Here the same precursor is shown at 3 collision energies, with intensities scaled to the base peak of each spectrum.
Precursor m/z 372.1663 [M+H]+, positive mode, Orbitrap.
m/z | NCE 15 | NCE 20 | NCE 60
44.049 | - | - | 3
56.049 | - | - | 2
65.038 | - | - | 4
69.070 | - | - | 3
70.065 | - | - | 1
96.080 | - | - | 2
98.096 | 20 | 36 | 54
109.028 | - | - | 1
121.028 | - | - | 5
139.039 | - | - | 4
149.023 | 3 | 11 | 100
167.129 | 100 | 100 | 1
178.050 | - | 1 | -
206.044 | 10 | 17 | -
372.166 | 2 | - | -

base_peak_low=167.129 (C8H15N4+); base_peak_high=149.023 (C8H5O3+)
fragments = 206.044 C10H8NO4+, 167.129 C8H15N4+, 149.023 C8H5O3+, 98.096 C6H12N+
formula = C18H21N5O4
smiles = O=C(NCC(=O)N1CCC(Cn2ccnn2)CC1)c1ccc2c(c1)OCO2
